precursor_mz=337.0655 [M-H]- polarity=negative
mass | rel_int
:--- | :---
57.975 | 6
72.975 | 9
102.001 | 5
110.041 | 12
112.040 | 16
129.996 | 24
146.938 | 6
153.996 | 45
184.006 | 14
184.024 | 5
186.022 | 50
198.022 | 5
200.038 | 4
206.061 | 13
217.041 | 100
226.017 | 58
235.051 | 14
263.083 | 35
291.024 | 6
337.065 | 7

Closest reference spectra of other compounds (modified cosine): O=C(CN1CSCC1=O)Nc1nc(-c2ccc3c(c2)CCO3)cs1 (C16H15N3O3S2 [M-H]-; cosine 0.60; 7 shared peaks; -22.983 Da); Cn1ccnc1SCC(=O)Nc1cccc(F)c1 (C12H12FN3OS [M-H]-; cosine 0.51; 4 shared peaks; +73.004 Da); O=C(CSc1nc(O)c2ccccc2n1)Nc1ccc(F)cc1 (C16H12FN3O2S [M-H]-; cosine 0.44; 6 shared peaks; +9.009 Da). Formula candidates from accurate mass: C16H8F2N6O (0.0 ppm), C15H15FN2O4S (-2.6 ppm), C9H20ClFN2O6S (+3.9 ppm), C17H19ClO3S (-4.6 ppm); 55 CHNOPSFCl formulas within 5 ppm. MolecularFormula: C15H15FN2O4S. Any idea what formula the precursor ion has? C15H14FN2O4S-. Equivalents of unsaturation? 9. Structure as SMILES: CCOC(=O)C=C1SCC(=O)N1CC(=O)Nc1cccc(F)c1. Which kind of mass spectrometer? Orbitrap ID-X. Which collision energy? NCE 30.
